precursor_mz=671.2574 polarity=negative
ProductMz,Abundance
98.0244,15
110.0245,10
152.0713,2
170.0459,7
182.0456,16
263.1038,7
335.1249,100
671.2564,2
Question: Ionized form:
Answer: [2M-H]-
Question: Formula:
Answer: C16H20N2O6
Question: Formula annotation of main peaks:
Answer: 335.1249 C16H19N2O6-; 182.0456 C8H8NO4-; 98.0244 C4H4NO2-
Question: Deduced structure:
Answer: COc1cc(OC)cc(N2CC(C(=O)NCCC(=O)O)CC2=O)c1
Question: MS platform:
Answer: Bruker timsTOF Pro 2
Question: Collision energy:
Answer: 20/40/60 eV combined
Question: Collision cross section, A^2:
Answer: 241.8
